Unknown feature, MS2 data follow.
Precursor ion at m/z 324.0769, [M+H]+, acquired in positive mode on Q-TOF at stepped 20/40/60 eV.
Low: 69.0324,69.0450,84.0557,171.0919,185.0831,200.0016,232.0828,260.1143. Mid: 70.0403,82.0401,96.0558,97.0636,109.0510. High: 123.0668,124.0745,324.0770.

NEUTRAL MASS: 323.0688
PRECURSOR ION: C12H14N5O4S+
FRAGMENTS: 123.0668 C5H7N4+; 109.0510 C4H5N4+; 96.0558 C4H6N3+; 82.0401 C3H4N3+; 70.0403 C2H4N3+
FORMULA: C12H13N5O4S
RDBE: 9
GROUPS: aniline nitrogen, nitro, sulfonamide, benzene ring
SMILES: Cc1cccc([N+](=O)[O-])c1S(=O)(=O)N1CCCn2ncnc21
